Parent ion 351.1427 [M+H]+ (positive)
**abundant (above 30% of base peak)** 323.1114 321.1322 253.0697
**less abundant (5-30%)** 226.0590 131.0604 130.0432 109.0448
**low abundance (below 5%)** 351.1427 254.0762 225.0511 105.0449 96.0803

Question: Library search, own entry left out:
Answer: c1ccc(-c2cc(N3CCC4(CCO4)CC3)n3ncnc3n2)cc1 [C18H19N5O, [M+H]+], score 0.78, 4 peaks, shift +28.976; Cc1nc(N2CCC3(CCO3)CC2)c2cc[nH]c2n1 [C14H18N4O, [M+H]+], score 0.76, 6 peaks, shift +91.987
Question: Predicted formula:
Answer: C17H17F3N4O
Question: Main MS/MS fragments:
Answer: 323.1114 C15H14F3N4O+; 321.1322 C16H16F3N4+; 253.0697 C11H8F3N4+; 226.0590 C10H7F3N3+; 96.0803 C6H10N+
Question: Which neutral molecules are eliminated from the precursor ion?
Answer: C2H4 (ethylene) to 323.1114, CH2O (formaldehyde) to 321.1322
Question: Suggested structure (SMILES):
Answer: C1CN(c2cc(C(F)(F)F)nc(-c3ccncc3)n2)CCC12CCO2
Question: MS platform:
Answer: Orbitrap ID-X
Question: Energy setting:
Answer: NCE 60%
